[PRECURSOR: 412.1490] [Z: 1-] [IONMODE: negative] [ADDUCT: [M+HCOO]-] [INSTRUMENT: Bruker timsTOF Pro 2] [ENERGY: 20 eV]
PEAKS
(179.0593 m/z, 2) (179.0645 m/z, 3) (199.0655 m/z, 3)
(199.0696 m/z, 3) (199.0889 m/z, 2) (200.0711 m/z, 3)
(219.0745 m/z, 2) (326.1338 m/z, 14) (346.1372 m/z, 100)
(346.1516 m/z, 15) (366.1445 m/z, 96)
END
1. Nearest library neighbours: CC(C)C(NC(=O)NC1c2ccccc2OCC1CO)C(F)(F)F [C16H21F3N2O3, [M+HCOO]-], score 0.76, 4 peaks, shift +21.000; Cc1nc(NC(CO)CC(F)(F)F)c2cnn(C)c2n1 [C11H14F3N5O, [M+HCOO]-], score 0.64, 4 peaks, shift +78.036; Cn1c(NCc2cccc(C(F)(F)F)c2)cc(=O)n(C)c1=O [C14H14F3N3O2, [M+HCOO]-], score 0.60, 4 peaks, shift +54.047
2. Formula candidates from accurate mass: C18H20F3N3O2 (+0.1 ppm), C17H31Cl2NOS (+1.2 ppm), C17H25ClF3NO2 (-4.9 ppm), C8H24ClF2N9OS (+7.3 ppm); 73 CHNOPSFCl formulas within 10 ppm
3. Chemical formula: C18H20F3N3O2
4. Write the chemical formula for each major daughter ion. 366.1445 C18H19F3N3O2-, 346.1372 C18H18F2N3O2-
5. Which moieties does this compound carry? amide; benzene ring; trifluoromethyl
6. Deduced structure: CC(=O)Nc1ccc(CNC(=O)c2cc(C)n(CC(F)(F)F)c2C)cc1
7. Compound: N-[(4-acetamidophenyl)methyl]-2,5-dimethyl-1-(2,2,2-trifluoroethyl)-1H-pyrrole-3-carboxamide
